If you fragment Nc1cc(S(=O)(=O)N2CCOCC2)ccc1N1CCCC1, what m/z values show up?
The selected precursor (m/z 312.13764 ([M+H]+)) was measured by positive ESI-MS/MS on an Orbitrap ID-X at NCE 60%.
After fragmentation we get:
- 30-100%: 118.05244 119.06027 161.10724 162.11500
- 5-30%: 55.05417 86.05990 107.06027 120.06807 121.07594 133.07594 134.08375 135.05516 137.07086 144.08070 147.09157 150.04236 160.09949 177.10229 194.10495 310.12207
